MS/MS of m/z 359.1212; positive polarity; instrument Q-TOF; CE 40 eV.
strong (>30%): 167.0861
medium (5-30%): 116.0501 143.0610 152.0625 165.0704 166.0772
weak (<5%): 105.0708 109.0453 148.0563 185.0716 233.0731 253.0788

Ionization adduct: [M+H]+
Molecular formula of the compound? C19H16F2N2O3
Assign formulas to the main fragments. 253.0788 C12H11F2N2O2+, 167.0861 C13H11+, 166.0772 C13H10+, 165.0704 C13H9+
Name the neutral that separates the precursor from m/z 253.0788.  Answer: C7H6O
Canonical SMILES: Cc1onc(OC(F)F)c1NC(=O)C(c1ccccc1)c1ccccc1
